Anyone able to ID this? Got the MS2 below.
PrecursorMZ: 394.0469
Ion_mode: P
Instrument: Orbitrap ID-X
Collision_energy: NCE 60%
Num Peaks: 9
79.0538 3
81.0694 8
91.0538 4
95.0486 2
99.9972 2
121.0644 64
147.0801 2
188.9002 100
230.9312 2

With [M+H]+ as the ion type, we get M = 394.0469 - 1.0073 = 393.0396.
Allowing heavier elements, C18H20BrNO2S fits at -0.5 ppm (RDBE 9).
Main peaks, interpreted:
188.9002 C5H2BrOS+, loss of C13H19NO
121.0644 C8H9O+, loss of C10H12BrNOS
91.0538 C7H7+, loss of C11H14BrNO2S; benzyl/tropylium
81.0694 C6H9+, loss of C12H12BrNO2S
Substructure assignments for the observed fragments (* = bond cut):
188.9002 *C(=O)c1cc(Br)cs1
121.0644 *C(*)c1ccc(OC)cc1
Conclusion: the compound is c1sc(C(=O)N2CCCCC(c3ccc(OC)cc3)C2)cc1Br, formula C18H20BrNO2S.
